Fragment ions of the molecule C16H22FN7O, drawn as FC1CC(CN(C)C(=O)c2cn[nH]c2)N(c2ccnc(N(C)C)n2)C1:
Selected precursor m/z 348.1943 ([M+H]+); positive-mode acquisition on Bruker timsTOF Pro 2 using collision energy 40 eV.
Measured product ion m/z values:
strong (>30%): 223.136 203.130 95.024
medium (5-30%): 348.195 254.178 234.171 190.121 189.114 177.114 139.098 122.072 96.081
weak (<5%): 328.186 196.089 191.129 188.107 164.106 151.098 138.090 109.064
Collision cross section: 184.7
